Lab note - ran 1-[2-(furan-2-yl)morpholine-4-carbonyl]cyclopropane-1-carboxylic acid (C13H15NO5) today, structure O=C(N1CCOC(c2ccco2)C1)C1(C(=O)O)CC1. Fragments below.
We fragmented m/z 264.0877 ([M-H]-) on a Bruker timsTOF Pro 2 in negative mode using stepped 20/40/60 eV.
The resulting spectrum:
+++ [over 30%]: 85.0288 [C4H5O2-]	220.0978 [C12H14NO3-]. ++ [5 to 30%]: 109.0289 [C6H5O2-]	128.0712 [C6H10NO2-]	175.0636 [C10H9NO2-]. + [up to 5%]: 81.0337 [C5H5O-]	91.0183 [C6H3O-]	126.0559 [C6H8NO2-]	162.0919 [C10H12NO-]	190.0868 [C11H12NO2-].
